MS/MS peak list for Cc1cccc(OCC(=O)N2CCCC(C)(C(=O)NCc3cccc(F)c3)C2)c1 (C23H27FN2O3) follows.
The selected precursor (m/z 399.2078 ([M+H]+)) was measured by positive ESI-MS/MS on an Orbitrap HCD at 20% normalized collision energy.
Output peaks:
STRONG (over 30%)	246.1488 [C15H20NO2+],399.2081 [C23H28FN2O3+]
MEDIUM (5 to 30%)	233.1449 [C14H18FN2+],291.1507 [C16H20FN2O2+],381.1976 [C23H26FN2O2+],98.0963 [C6H12N+],218.1542 [C14H20NO+]
WEAK (up to 5%)	274.1439 [C16H20NO3+],109.0449 [C7H6F+],354.1868
